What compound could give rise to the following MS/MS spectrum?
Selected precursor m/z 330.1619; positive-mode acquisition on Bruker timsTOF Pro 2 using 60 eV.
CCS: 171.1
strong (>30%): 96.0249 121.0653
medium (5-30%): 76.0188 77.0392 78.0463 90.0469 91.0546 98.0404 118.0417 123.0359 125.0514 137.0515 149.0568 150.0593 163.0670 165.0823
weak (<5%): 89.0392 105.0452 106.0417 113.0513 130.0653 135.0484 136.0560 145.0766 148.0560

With [M+H]+ as the ion type, we get M = 330.1619 - 1.0073 = 329.1546.
Entry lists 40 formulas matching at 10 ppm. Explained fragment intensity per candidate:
C15H21F2N3O3 -1.4 ppm, 95%
C18H20FN3O2 +2.0 ppm, 95%
C13H21ClFN7 +4.6 ppm, 92%
C11H17F2N9O +6.7 ppm, 95%
C15H24FN3O2S -8.2 ppm, 95%
In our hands C18H20FN3O2 and C15H21F2N3O3 covered the product ions equally; we went with C18H20FN3O2 (+2.0 ppm, RDBE 10).
My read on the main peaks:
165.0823 C9H10FN2+, loss of C9H11NO2
163.0670 C9H8FN2+, loss of C9H13NO2
150.0593 C8H7FN2+, loss of C10H14NO2
137.0515 C7H6FN2+, loss of C11H15NO2
125.0514 C6H6FN2+, loss of C12H15NO2
121.0653 C8H9O+, loss of C10H12FN3O
98.0404 C5H5FN+, loss of C13H16N2O2
96.0249 C5H3FN+, loss of C13H18N2O2
91.0546 C7H7+, loss of C11H14FN3O2; benzyl/tropylium
Assign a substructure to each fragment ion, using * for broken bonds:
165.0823 *C1CCN(c2ncccc2F)C1
163.0670 *C1CCN(c2ncccc2F)C1
150.0593 *CCN(C*)c1ncccc1F
121.0653 *Cc1ccc(C(*)=O)cc1
The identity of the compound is COC(=O)c1ccc(CNC2CCN(c3ncccc3F)C2)cc1, formula C18H20FN3O2.
